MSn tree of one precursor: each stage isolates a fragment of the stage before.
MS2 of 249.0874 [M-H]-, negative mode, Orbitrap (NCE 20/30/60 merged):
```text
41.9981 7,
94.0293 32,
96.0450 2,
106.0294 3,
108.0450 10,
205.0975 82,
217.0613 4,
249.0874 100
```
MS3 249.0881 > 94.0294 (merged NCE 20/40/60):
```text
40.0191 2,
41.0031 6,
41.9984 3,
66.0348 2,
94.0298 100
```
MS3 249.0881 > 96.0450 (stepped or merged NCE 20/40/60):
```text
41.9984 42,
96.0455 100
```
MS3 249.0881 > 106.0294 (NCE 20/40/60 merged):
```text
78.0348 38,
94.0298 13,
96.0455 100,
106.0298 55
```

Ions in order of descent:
C12H13N2O4- -(C7H9NO3)-> C5H4NO-
C12H13N2O4- -(C7H7NO3)-> C5H6NO-
C12H13N2O4- -(C6H9NO3)-> C6H4NO-
From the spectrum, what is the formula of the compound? C12H14N2O4. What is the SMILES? COc1ncccc1C(=O)N1CCC(C(=O)O)C1.
